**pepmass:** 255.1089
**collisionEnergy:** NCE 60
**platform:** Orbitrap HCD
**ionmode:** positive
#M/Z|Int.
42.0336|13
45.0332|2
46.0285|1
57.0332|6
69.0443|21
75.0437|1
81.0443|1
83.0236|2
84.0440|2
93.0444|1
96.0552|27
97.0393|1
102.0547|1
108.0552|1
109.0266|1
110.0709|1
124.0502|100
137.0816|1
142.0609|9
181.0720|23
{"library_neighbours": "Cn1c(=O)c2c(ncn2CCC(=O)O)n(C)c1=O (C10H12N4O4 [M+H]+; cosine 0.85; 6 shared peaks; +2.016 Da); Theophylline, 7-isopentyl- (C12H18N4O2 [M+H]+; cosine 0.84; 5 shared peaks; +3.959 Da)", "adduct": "[M+H]+", "formula": "C10H14N4O4", "name": "dyphylline", "smiles": "Cn1c(=O)c2c(ncn2CC(O)CO)n(C)c1=O", "main_family": "Rutaceae"}
